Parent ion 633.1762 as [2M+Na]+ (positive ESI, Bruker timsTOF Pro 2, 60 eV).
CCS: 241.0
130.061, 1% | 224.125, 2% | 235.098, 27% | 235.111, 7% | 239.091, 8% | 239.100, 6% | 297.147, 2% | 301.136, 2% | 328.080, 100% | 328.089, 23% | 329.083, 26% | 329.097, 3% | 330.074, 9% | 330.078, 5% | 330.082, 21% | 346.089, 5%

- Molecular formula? C15H16ClN3O2
- Suggested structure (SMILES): CC1CCN(C(=O)c2nc(-c3cccc(Cl)c3)no2)CC1
- Compound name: 1-[3-(3-chlorophenyl)-1,2,4-oxadiazole-5-carbonyl]-4-methylpiperidine
